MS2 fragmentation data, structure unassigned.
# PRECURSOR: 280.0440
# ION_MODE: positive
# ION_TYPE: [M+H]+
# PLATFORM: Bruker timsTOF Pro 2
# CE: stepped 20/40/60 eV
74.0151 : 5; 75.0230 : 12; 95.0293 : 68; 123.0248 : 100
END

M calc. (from [M+H]+): 280.0440 - 1.0073 = 279.0367 Da
formula_candidates=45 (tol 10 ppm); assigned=C13H10FNO3S; error=+0.6 ppm; rdbe=9
Formulas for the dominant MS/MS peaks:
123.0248 C7H4FO+, loss of C6H7NO2S
95.0293 C6H4F+, loss of C7H7NO3S
75.0230 C6H3+, loss of C7H8FNO3S
74.0151 C6H2+, loss of C7H9FNO3S
Rough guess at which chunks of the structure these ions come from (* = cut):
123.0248 *C(=O)c1cccc(F)c1
95.0293 *c1cccc(F)c1
75.0230 *c1cccc(*)c1
74.0151 *c1cccc(*)c1
Pretty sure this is methyl 5-(3-fluorobenzamido)thiophene-3-carboxylate, C13H10FNO3S, SMILES COC(=O)c1csc(NC(=O)c2cccc(F)c2)c1.
